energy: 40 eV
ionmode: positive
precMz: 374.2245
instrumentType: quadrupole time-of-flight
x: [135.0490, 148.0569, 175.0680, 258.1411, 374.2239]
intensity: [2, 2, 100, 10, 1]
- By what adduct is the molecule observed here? [M+H]+
- Possible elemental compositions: C12H31N5O8 (-0.1 ppm), C16H31F4N3S (-0.7 ppm), C21H28FN3O2 (+1.8 ppm), C14H33F2N5S2 (+7.2 ppm); 45 CHNOPSFCl formulas within 10 ppm
- Candidate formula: C21H28FN3O2
- Assign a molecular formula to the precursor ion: C21H29FN3O2+
- Assign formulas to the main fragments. 258.1411 C15H17FN3+, 175.0680 C10H8FN2+
- Any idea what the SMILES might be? Fc1ccccc1-n1ccc(CN2CCC(OCC3CCCCO3)CC2)n1
